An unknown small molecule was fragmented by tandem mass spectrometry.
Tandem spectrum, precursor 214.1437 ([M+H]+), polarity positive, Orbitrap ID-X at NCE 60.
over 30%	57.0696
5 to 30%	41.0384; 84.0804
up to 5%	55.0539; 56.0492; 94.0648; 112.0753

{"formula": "C11H19NO3", "rdbe": "3", "groups": "carboxylic acid; amide; piperidine", "smiles": "CC(C)(C)C(=O)N1CCC(C(=O)O)CC1", "name": "1-(2,2-dimethylpropanoyl)piperidine-4-carboxylic acid"}
